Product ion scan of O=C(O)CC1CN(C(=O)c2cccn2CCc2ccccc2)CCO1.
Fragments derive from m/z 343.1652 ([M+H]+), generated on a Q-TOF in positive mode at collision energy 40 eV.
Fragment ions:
198.0920 ... 100 <C13H12NO+>; 196.0758 ... 8 <C13H10NO+>; 180.0812 ... 34 <C13H10N+>; 170.0972 ... 71 <C12H12N+>; 168.0815 ... 24 <C12H10N+>; 153.0709 ... 6 <C12H9+>; 131.0500 ... 67; 130.0504 ... 11 <C5H8NO3+>;
120.0449 ... 5 <C7H6NO+>; 105.0706 ... 80 <C8H9+>; 103.0547 ... 16 <C8H7+>; 88.0397 ... 23 <C3H6NO2+>; 86.0603 ... 4 <C4H8NO+>; 85.0286 ... 5 <C4H5O2+>; 80.0497 ... 11 <C5H6N+>; 79.0543 ... 5 <C6H7+>
Ion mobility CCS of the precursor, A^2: 175.5
